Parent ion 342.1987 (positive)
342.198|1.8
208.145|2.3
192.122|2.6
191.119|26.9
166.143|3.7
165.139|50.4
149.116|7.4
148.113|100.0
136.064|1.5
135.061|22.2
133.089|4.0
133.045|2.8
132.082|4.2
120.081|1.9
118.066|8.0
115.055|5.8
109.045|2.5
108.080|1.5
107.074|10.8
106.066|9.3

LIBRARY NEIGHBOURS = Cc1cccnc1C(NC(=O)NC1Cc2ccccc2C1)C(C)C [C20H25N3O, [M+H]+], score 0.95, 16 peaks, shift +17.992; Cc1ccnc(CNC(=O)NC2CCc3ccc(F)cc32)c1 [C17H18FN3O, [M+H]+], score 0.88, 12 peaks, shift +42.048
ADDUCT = [M+H]+
NEUTRAL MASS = 341.1903
FORMULA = C20H24FN3O
PRECURSOR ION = C20H25FN3O+
FRAGMENTS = 191.119 C11H15N2O+; 135.061 C9H8F+; 133.089 C9H11N+
SMILES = Cc1cccnc1C(NC(=O)NC1CCc2cc(F)ccc21)C(C)C
INSTRUMENT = Bruker timsTOF Pro 2
COLLISION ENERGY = 20/40/60 eV combined
CCS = 183.3
